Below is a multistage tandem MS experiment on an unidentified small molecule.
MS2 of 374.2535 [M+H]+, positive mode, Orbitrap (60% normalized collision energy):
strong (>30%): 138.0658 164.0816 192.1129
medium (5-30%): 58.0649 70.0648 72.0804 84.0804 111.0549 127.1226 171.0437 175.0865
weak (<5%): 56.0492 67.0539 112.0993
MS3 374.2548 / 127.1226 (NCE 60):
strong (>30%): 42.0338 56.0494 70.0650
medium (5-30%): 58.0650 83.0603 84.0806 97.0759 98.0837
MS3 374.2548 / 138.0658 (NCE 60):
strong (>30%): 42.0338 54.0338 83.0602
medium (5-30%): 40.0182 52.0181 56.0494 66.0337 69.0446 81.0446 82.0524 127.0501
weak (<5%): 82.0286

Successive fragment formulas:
C20H32N5O2+, minus C13H17N3O2 gives C7H15N2+
C20H32N5O2+, minus C14H24N2O gives C6H8N3O+
{"formula": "C20H31N5O2", "smiles": "CCN1CCN(CC#CCOC2CCN(c3nccn(C)c3=O)CC2)CC1", "name": "3-(4-{[4-(4-ethylpiperazin-1-yl)but-2-yn-1-yl]oxy}piperidin-1-yl)-1-methyl-1,2-dihydropyrazin-2-one"}
